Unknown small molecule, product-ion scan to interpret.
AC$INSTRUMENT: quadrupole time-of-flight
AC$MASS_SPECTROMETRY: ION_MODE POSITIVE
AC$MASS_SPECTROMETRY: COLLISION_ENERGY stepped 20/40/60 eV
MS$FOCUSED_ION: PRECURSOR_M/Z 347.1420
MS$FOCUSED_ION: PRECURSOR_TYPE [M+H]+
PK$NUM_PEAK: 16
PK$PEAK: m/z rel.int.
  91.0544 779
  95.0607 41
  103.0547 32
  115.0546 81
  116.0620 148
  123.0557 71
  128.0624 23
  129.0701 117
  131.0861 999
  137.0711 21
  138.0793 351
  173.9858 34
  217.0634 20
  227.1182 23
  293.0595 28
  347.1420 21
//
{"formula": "C18H22N2O3S", "smiles": "COc1cc(NC2CC(c3ccccc3)C2)ccc1NS(C)(=O)=O", "name": "N-{2-methoxy-4-[(3-phenylcyclobutyl)amino]phenyl}methanesulfonamide"}
